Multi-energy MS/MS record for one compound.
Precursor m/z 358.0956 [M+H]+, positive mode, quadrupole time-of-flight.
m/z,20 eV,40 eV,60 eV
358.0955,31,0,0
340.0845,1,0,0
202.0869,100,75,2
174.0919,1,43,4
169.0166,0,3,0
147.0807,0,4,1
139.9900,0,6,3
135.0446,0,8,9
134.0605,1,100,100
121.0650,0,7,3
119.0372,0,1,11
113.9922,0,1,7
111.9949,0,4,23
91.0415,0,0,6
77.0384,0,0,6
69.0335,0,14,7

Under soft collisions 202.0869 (C12H12NO2+) leads; under hard collisions 134.0605 (C8H8NO+) leads.
Which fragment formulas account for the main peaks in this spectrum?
202.0869 C12H12NO2+, 174.0919 C11H12NO+, 134.0605 C8H8NO+, 111.9949 C5H3ClN+
Proposed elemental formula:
C18H16ClN3O3
Putative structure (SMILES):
COc1ccc(-c2nc(CCNC(=O)c3ccc(Cl)cn3)co2)cc1
Assigned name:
5-chloro-N-{2-[2-(4-methoxyphenyl)-1,3-oxazol-4-yl]ethyl}pyridine-2-carboxamide
